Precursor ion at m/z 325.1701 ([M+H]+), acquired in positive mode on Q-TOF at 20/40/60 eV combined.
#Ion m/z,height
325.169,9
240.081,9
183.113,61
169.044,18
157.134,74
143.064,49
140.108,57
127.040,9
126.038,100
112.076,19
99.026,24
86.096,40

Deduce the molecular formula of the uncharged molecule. C15H24N4O2S
Compound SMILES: CCc1cnc(CNC(=O)NCCC(=O)N2CCCCC2)s1
